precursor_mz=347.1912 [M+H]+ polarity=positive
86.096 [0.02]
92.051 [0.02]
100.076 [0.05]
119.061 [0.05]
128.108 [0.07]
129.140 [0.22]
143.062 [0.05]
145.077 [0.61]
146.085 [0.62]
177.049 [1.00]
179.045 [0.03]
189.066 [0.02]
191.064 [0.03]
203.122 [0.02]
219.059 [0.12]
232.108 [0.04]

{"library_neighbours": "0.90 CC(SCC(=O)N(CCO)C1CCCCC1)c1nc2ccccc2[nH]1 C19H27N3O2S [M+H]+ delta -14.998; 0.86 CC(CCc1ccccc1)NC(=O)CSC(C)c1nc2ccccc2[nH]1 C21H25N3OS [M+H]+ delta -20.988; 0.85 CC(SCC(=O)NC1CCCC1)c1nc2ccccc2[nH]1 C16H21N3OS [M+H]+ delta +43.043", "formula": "C18H26N4OS", "precursor_ion": "C18H27N4OS+", "fragments": "219.059 C11H11N2OS+; 177.049 C9H9N2S+; 146.085 C9H10N2+; 145.077 C9H9N2+; 143.062 C9H7N2+; 129.140 C7H17N2+; 128.108 C7H14NO+; 119.061 C7H7N2+", "smiles": "CCN1CCCN(C(=O)CSC(C)c2nc3ccccc3[nH]2)CC1", "instrument": "Bruker timsTOF Pro 2", "collision_energy": "40 eV", "ccs": "178.7"}
